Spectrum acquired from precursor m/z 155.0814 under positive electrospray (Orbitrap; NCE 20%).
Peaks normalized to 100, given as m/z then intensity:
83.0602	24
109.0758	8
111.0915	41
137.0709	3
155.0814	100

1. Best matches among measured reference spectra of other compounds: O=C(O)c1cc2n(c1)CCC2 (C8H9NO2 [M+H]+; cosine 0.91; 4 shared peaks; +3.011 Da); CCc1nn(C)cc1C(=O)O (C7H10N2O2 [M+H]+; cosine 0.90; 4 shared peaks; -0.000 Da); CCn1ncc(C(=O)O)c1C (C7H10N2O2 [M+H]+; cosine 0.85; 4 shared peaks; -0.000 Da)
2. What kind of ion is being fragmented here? [M+H]+
3. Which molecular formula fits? C7H10N2O2
4. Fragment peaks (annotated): 111.0915 C6H11N2+; 109.0758 C6H9N2+; 83.0602 C4H7N2+
5. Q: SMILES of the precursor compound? CCc1c(C(=O)O)cnn1C
